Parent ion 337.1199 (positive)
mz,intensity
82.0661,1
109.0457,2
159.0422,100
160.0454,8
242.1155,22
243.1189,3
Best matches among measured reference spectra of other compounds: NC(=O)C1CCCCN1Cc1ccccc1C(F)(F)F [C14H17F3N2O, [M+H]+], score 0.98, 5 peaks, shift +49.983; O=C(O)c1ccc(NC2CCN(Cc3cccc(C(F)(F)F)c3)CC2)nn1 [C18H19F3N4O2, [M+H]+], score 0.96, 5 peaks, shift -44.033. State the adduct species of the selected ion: [M+H]+. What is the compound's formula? C14H19F3N2O2S. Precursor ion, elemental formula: C14H20F3N2O2S+. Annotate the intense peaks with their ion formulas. 242.1155 C13H15F3N+; 159.0422 C8H6F3+. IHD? 5. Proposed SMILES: CS(=O)(=O)NC1CCN(Cc2cccc(C(F)(F)F)c2)CC1. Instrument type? Bruker timsTOF Pro 2. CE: 40 eV. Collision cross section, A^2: 171.6.
